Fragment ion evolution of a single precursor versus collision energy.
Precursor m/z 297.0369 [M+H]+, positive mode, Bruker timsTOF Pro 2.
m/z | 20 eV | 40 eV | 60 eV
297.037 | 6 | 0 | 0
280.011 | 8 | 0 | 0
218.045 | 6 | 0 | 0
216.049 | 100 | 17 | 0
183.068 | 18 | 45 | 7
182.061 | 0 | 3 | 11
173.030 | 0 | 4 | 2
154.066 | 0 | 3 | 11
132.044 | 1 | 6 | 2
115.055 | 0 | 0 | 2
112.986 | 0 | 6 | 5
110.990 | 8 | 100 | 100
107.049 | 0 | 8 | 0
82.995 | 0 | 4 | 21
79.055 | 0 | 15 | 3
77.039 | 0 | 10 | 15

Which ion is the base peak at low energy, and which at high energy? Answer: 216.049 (C12H10NOS+) and 110.990 (C5H3OS+), respectively.
1. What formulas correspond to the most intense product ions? 216.049 C12H10NOS+; 110.990 C5H3OS+; 82.995 C4H3S+; 77.039 C6H5+
2. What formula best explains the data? C12H12N2O3S2
3. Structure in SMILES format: Cc1ccc(NC(=O)c2ccsc2)cc1S(N)(=O)=O
